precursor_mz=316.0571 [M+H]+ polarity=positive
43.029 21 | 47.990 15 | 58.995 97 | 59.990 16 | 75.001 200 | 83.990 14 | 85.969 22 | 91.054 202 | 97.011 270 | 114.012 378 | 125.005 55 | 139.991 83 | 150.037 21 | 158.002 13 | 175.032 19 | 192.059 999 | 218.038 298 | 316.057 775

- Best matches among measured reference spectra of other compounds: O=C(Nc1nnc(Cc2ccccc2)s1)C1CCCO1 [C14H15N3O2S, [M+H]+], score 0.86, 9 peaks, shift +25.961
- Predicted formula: C15H13N3OS2
- Signature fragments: 91.054 = benzyl/tropylium
- Can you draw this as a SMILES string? O=C(Cc1cccs1)Nc1nnc(Cc2ccccc2)s1
- MS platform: Orbitrap ID-X
- Which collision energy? merged NCE 20/30/60
